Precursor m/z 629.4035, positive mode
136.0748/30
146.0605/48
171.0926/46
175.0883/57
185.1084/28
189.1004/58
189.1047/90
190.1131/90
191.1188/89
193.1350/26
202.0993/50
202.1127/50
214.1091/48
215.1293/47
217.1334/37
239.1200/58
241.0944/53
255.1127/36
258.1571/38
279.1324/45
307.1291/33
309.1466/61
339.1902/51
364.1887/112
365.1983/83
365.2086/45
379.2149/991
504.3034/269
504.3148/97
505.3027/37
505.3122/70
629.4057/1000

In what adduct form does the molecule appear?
[2M+Na]+
Theoretical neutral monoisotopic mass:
303.2059
Deduce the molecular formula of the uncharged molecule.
C16H25N5O
What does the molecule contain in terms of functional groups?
pyrimidine
Structure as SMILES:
Cc1nc2ncnn2c(NC2CCOC(CC(C)C)C2)c1C
Instrument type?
Bruker timsTOF Pro 2
Which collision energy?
20/40/60 eV combined
Collision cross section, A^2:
254.1
